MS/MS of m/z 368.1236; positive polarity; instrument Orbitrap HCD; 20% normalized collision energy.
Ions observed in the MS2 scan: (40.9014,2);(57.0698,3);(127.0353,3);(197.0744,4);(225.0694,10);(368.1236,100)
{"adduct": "[M+H]+", "formula": "C17H19F2N3O2S", "fragments": "225.0694 C10H13N2O2S+; 197.0744 C9H13N2OS+", "diagnostic_ions": "57.0698 = butyl cation", "smiles": "CC(C)(C)C(=O)Nc1nc(CC(=O)NCc2c(F)cccc2F)cs1"}
